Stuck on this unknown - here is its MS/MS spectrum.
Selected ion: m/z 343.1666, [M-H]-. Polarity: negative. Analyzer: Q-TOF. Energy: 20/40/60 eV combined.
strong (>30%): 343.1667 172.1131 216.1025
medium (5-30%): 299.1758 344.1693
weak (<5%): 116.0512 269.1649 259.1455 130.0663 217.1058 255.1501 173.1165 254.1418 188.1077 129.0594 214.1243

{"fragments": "299.1758 C18H23N2O2-; 172.1131 C12H14N-; 116.0512 C8H6N-", "formula": "C19H24N2O4", "rdbe": "9", "groups": "carboxylic acid; amide; benzene ring; indole; morpholine", "smiles": "CC(C)Cn1cc(C(=O)N2CCOC(CC(=O)O)C2)c2ccccc21", "name": "2-{4-[1-(2-methylpropyl)-1H-indole-3-carbonyl]morpholin-2-yl}acetic acid"}
